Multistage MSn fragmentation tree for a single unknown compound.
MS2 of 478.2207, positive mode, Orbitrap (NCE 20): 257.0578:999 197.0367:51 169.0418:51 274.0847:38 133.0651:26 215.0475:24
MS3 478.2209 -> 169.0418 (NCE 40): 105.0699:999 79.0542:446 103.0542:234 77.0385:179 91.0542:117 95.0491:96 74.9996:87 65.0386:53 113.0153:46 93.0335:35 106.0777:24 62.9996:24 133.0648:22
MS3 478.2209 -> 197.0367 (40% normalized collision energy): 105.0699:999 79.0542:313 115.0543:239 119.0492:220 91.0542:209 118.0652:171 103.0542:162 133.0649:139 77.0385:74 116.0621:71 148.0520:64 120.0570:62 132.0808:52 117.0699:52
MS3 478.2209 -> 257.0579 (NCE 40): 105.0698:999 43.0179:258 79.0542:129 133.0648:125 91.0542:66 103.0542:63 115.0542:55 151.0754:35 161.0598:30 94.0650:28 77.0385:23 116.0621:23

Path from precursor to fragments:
C22H37ClNO8+ -(C13H27NO7)-> C9H10ClO+
C22H37ClNO8+ -(C12H27NO6)-> C10H10ClO2+
C22H37ClNO8+ -(C10H23NO4)-> C12H14ClO4+
- Adduct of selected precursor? [M+NH4]+
- Neutral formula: C22H33ClO8
- In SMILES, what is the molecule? CC(=O)OC1CC2C(COC(=O)CC(C)C)=COC(OC(=O)CC(C)C)C2C1(O)CCl
- Annotated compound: Chlorovaltrate K
